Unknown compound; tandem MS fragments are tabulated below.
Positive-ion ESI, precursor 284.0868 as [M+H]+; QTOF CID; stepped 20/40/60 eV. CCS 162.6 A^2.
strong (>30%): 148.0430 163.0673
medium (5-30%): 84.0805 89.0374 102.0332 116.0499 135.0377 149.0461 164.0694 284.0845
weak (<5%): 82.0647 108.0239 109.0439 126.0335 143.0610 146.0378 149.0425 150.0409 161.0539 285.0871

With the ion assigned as [M+H]+, the free molecule has mass 284.0868 - 1.0073 = 283.0795.
formula_candidates=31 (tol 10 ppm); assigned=C12H14FN3O2S; error=+1.6 ppm; rdbe=7
Peak-by-peak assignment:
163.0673 C9H8FN2+, loss of C3H7NO2S
148.0430 C5H10NO2S+, loss of C7H5FN2
116.0499 C8H6N+, loss of C4H9FN2O2S
109.0439 C2H9N2OS+, loss of C10H6FNO
108.0239 C6H3FN+, loss of C6H12N2O2S
102.0332 C7H4N+, loss of C5H11FN2O2S
84.0805 C5H10N+, loss of C7H5FN2O2S
82.0647 C5H8N+, loss of C7H7FN2O2S
Candidate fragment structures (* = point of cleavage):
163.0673 *CCNc1ccc(C#N)cc1F
148.0430 *CCN1CCCS1(=O)=O
108.0239 *Nc1ccc(*)cc1F
102.0332 *c1ccc(C#N)cc1*
Output: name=4-{[2-(1,1-dioxo-1lambda6,2-thiazolidin-2-yl)ethyl]amino}-3-fluorobenzonitrile; formula=C12H14FN3O2S; smiles=N#Cc1ccc(NCCN2CCCS2(=O)=O)c(F)c1
